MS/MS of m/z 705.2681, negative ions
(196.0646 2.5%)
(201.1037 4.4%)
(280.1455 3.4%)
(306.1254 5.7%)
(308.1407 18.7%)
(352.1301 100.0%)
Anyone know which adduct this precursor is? [2M-H]-. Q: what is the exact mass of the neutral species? 353.1376. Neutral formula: C19H19N3O4. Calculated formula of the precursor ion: C38H37N6O8-. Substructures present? carboxylic acid, amide, benzene ring, pyridine, piperidine. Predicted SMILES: O=C(Nc1cccc(C(=O)N2CCCCC2C(=O)O)c1)c1ccccn1. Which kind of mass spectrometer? Bruker timsTOF Pro 2. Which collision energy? stepped 20/40/60 eV. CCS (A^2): 249.7.
